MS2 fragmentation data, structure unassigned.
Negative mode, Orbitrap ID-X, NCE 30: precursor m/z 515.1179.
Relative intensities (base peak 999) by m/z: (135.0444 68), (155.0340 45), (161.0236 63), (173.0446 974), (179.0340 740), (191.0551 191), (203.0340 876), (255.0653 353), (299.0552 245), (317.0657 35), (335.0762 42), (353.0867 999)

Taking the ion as [M-H]-, the neutral mass is 515.1179 + 1.0073 = 516.1252 Da.
Got 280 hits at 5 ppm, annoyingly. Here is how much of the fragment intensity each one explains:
C24H27F3O5S2 0.0 ppm, 100%
C18H21FN6O11 -0.1 ppm, 100%
C22H16N10O6 -0.5 ppm, 100%
C25H24O12 -3.1 ppm, 100%
Tied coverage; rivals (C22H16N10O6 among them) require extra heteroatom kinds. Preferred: C25H24O12, -3.1 ppm, RDBE 14.
Fragment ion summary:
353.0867 C16H17O9-, loss of a caffeoyl unit (C9H6O3)
255.0653 C15H11O4-, loss of C10H12O8
203.0340 C11H7O4-, loss of C14H16O8
179.0340 C9H7O4-, loss of C16H16O8; caffeate
173.0446 C7H9O5-, loss of C18H14O7
The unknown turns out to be 1,4-Dicaffeoylquinic acid; its formula is C25H24O12 and its SMILES is O=C(C=Cc1ccc(O)c(O)c1)OC1C(O)CC(OC(=O)C=Cc2ccc(O)c(O)c2)(C(=O)O)CC1O.
Chemical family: Organic oxygen compounds > Organooxygen compounds
Family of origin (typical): Asteraceae
